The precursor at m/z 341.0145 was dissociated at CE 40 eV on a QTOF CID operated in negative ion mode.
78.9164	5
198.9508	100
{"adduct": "[M-H]-", "formula": "C13H15BrN2O4", "fragments": "198.9508 C6H4BrN2O-", "groups": "carboxylic acid, amide, pyridine, aryl bromide", "smiles": "O=C(NCC1(C(=O)O)CCOCC1)c1ccc(Br)cn1"}
